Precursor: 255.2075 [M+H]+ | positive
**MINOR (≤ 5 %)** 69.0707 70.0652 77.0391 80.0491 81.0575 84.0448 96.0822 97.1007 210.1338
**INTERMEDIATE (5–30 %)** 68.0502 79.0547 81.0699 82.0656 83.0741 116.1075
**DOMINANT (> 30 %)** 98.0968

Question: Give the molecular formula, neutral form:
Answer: C14H26N2O2
Question: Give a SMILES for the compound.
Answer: CC1CN(C(=O)NCC2(C)CCCC2)CC(C)O1
Question: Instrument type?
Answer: Bruker timsTOF Pro 2
Question: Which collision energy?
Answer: 60 eV
Question: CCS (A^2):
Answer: 164.3
